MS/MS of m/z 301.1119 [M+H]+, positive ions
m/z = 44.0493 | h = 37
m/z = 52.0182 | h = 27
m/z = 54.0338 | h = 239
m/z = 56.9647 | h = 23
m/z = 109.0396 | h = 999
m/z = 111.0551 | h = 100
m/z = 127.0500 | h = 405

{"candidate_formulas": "C15H16N4OS (+0.5 ppm), C11H21FO6S (+1.1 ppm), C12H17FN4O2S (-3.3 ppm), C10H16F4N4S (+4.8 ppm); 20 CHNOPSFCl formulas within 5 ppm", "formula": "C15H16N4OS", "fragments": "111.0551 C5H7N2O+, 109.0396 C5H5N2O+", "smiles": "CC1CCc2c(sc(NC(=O)c3ccn(C)n3)c2C#N)C1", "name": "N-(3-cyano-6-methyl-4,5,6,7-tetrahydro-1-benzothiophen-2-yl)-1-methyl-1H-pyrazole-3-carboxamide", "instrument": "Orbitrap ID-X, MSn scans merged into one pseudo-MS2", "collision_energy": "merged NCE 20/30/40/60"}
